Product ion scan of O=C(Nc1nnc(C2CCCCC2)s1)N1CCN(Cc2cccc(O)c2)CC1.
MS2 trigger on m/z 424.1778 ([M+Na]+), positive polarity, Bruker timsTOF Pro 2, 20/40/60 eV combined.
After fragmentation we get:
113.1073 6
215.1157 66 C11H16N2NaO+
216.1253 3
232.0517 100 C9H11N3NaOS+
233.0623 4
424.1796 31 C20H27N5NaO2S+
